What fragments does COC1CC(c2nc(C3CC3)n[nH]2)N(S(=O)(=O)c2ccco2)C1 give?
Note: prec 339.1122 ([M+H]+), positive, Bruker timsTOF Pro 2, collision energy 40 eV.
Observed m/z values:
Peak m/z	abundance
160.0873	100
158.0718	79
136.0875	75
111.0446	68
130.9802	49
80.0503	47
175.0983	46
81.0342	41
159.0790	41
73.0531	31
133.0667	26
114.9853	25
Ion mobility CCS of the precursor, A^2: 173.3
